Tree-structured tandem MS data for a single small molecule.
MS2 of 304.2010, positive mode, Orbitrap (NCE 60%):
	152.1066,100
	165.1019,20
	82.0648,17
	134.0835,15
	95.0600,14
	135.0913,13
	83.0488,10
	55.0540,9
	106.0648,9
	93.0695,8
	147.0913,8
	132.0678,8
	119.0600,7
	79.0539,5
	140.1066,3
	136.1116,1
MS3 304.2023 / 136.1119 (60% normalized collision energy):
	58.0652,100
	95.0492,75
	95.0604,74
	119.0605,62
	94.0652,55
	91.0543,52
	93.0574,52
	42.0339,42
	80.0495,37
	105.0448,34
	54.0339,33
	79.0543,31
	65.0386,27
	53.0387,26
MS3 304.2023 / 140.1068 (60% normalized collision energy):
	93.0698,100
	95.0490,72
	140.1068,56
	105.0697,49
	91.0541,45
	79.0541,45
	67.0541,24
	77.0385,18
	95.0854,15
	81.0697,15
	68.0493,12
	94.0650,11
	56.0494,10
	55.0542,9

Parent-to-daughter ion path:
C17H26N3O2+, minus C8H12N2O2 gives C9H14N+
C17H26N3O2+, minus C9H12N2O gives C8H14NO+
How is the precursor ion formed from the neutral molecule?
[M+H]+
Proposed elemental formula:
C17H25N3O2
Best-matching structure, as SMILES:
Cn1nccc1C1OCCC1CN1CC2CC3CC2C1C3O
